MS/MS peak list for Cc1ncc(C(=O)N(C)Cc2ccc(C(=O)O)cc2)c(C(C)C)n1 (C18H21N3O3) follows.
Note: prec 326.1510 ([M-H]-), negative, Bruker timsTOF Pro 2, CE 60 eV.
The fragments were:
strong (>30%): 190.0989 161.0718 135.0921 122.0358 119.0608 107.0603
medium (5-30%): 175.0763 148.0506 133.0760 132.0315 118.0532 65.0139
CCS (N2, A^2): 203.5
